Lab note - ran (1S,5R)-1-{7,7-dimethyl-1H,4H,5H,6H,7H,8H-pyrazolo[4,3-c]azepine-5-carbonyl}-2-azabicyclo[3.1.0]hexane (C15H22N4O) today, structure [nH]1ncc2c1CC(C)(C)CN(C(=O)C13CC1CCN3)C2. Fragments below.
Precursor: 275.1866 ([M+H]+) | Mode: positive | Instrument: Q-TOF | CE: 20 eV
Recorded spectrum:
| m/z | relative abundance (%) | Ion |
| ----- | ----- | ----- |
| 275.187 | 100 | C15H23N4O+ |
| 164.119 | 51 | C9H14N3+ |
| 149.108 | 23 | C9H13N2+ |
| 139.087 | 14 | C7H11N2O+ |
| 84.081 | 12 | C5H10N+ |
| 137.108 | 10 | C8H13N2+ |
| 166.135 | 5 | C9H16N3+ |
| 82.066 | 4 | C5H8N+ |
| 151.124 | 4 | C9H15N2+ |
| 258.160 | 3 | C15H20N3O+ |
| 110.060 | 2 | C6H8NO+ |
Collision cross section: 165.8
